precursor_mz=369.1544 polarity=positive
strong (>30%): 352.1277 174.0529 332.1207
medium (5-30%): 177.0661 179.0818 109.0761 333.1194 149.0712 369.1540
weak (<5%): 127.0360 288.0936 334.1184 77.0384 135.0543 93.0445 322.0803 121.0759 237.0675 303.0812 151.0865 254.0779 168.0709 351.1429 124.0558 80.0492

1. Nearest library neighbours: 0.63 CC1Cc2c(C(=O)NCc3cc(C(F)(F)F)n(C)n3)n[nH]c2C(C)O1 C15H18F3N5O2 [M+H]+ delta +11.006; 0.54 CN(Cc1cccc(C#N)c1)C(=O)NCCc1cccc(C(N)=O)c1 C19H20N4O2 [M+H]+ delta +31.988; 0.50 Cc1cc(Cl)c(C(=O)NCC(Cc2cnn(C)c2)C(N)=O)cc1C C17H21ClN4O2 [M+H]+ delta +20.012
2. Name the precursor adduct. [M+H]+
3. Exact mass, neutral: 368.1460
4. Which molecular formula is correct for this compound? C17H19F3N4O2
5. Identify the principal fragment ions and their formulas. 352.1277 C17H17F3N3O2+, 332.1207 C17H16F2N3O2+, 174.0529 C8H7F3N+
6. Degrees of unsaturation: 9
7. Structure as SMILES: CCc1n[nH]c(=O)c(C(=O)Nc2cc(CN)cc(C(F)(F)F)c2)c1CC
8. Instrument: Bruker timsTOF Pro 2
9. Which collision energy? 20/40/60 eV combined
10. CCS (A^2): 192.4
